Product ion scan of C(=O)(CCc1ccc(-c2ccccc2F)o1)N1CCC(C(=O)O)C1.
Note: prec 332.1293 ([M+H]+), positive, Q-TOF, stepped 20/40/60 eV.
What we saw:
S (>30%)	175.0562 116.0716 332.1296
M (5-30%)	98.0607 146.0535 127.0549 123.0248 70.0657 189.0715
W (<5%)	95.0300 161.0799 145.0460 122.0607 217.0651
